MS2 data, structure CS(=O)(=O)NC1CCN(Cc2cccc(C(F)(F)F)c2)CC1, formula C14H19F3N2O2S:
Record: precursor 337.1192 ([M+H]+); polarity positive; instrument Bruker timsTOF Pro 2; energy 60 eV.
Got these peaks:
S (>30%)	109.045	159.042
M (5-30%)	119.030	139.036
CCS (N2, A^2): 171.6
